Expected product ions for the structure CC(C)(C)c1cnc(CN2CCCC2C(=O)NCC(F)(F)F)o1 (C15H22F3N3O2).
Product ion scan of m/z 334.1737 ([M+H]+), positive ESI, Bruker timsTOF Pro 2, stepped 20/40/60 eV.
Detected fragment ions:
Big peaks (above 30% of base peak): 334.1741 [C15H23F3N3O2+] 207.1497 [C12H19N2O+] 96.0815 [C6H10N+] 138.0922 70.0655 [C4H8N+] 209.0901 [C8H12F3N2O+]
Mid-size peaks (5-30%): 112.0375 [C3H5F3N+] 94.0657 79.0545 81.0575 [C5H7N+]
